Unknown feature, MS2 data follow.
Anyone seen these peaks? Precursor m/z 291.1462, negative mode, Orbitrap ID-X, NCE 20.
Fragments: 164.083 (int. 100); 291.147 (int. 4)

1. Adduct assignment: [M-H]-
2. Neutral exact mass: 292.1535
3. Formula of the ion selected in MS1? C14H19N4O3-
4. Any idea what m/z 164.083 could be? C8H10N3O-
5. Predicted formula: C14H20N4O3
6. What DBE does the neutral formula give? 7
7. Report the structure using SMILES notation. CN(C)C(=O)c1cc(NC(=O)NC2(C)CCOC2)ccn1
